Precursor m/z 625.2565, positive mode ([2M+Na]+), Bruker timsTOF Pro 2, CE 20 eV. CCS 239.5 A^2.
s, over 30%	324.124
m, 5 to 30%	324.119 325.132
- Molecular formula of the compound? C15H16FN5O
